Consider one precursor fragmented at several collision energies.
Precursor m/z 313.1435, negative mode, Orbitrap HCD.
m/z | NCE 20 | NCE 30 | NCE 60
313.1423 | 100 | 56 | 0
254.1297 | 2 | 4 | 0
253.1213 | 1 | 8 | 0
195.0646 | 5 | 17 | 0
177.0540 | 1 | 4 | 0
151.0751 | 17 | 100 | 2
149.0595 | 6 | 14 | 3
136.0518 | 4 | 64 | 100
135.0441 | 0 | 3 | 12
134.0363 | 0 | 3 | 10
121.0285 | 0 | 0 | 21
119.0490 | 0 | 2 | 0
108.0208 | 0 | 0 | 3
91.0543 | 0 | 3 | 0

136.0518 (C8H8O2-) becomes the base peak at high energy, while 313.1423 (C19H21O4-) holds that role at low energy.
{"adduct": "[M-H]-", "fragments": "195.0646 C10H11O4-; 151.0751 C9H11O2-; 149.0595 C9H9O2-; 136.0518 C8H8O2-; 135.0441 C8H7O2-; 121.0285 C7H5O2-", "formula": "C19H22O4", "smiles": "COc1ccc(CCC(=O)O)cc1OCCCc1ccccc1"}
